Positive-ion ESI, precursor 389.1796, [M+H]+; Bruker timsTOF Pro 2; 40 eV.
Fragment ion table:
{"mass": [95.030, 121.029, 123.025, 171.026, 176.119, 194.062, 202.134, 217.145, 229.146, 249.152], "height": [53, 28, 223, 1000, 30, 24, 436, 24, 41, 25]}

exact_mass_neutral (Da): 388.1711. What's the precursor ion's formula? C20H23F2N4O2+. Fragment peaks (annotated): 202.134 C12H16N3+; 171.026 C8H5F2O2+. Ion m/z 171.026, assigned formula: C8H5F2O2+. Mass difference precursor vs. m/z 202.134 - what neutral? C8H7F2NO2. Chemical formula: C20H22F2N4O2. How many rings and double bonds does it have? 11. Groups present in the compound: amide; benzene ring; piperazine; pyrimidine. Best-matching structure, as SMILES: C1CCCc2nc(N3CCN(C(=O)c4ccccc4OC(F)F)CC3)ncc21.
